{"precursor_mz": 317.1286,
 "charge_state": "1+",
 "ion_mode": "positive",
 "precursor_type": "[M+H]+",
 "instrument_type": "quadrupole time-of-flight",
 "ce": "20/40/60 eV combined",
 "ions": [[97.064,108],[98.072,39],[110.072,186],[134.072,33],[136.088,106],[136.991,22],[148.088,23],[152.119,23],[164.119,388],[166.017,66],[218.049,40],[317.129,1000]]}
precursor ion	C15H18ClN6+
formula	C15H17ClN6
rdbe	10
groups	aniline nitrogen, nitrile, pyridine, piperidine, aryl chloride
smiles	C1(Cc2nncn2C)CCN(c2ncc(C#N)cc2Cl)CC1
